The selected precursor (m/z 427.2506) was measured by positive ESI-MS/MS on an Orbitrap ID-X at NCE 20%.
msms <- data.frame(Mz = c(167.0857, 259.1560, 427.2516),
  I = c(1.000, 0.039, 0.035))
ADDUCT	[M+H]+
NEUTRAL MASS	426.2420
CANDIDATE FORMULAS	C27H30N4O (+3.2 ppm), C20H40Cl2N2O3 (+4.0 ppm), C21H37F3O3S (+4.2 ppm); 40 CHNOPSFCl formulas within 5 ppm
FORMULA	C27H30N4O
FRAGMENTS	259.1560 C14H19N4O+; 167.0857 C13H11+
CLASS	Benzene and substituted derivatives / Diphenylmethanes
SMILES	O=c1[nH]c2ccccc2n1CCCN1CCN(C(c2ccccc2)c2ccccc2)CC1
NAME	oxatomide
